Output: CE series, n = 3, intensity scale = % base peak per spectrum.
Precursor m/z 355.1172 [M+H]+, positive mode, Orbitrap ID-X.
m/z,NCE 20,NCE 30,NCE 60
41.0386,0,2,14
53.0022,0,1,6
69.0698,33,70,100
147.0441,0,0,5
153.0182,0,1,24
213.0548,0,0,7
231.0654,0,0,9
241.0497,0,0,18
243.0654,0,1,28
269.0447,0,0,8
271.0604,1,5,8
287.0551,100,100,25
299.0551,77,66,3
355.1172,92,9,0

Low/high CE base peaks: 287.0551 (C15H11O6+) / 69.0698 (C5H9+).
1. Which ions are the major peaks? 299.0551 C16H11O6+; 287.0551 C15H11O6+; 243.0654 C14H11O4+; 241.0497 C14H9O4+; 153.0182 C7H5O4+; 69.0698 C5H9+; 41.0386 C3H5+
2. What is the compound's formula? C20H18O6
3. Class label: Phenylpropanoids and polyketides > Isoflavonoids
4. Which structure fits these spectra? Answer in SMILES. CC(C)=CCc1cc(-c2coc3cc(O)cc(O)c3c2=O)cc(O)c1O
5. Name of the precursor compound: Glycyrrhisoflavone
6. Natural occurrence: Glycyrrhiza uralensis, Glycyrrhiza inflata
